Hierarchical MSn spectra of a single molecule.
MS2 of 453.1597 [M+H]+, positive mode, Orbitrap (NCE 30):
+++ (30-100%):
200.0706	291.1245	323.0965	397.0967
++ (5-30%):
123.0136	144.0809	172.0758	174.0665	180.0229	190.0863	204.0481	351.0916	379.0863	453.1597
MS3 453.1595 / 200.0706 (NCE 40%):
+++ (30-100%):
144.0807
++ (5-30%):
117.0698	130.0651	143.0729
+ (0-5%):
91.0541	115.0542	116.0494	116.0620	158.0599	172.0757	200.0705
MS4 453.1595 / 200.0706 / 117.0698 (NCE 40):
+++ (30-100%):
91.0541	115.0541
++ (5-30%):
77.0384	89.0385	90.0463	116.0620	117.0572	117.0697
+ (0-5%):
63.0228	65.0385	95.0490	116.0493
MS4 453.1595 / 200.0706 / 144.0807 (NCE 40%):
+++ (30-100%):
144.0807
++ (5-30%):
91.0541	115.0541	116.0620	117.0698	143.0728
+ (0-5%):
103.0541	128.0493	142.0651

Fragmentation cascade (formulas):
C23H25N4O4S+, minus C11H15N3O2S gives C12H10NO2+, minus C3HNO2 gives C9H9+
C23H25N4O4S+, minus C11H15N3O2S gives C12H10NO2+, minus C2O2 gives C10H10N+
MolecularFormula: C23H24N4O4S
Annotated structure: CC(C)(C)OC(=O)CN1C(=O)C(Sc2nnc(-c3ccncc3)o2)CCc2ccccc21
Q: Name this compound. tert-butyl 2-[2-oxo-3-[(5-pyridin-4-yl-1,3,4-oxadiazol-2-yl)sulfanyl]-4,5-dihydro-3H-1-benzazepin-1-yl]acetate
